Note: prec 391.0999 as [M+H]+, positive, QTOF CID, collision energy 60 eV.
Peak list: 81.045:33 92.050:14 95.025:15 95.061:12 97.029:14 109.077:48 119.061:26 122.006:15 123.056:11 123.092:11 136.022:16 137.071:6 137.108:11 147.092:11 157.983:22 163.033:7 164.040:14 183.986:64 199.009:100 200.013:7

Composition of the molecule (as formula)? C18H19ClN4O2S. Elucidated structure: CCn1cc(C2OCCC2C(=O)N(C)c2nc3c(Cl)cccc3s2)cn1.
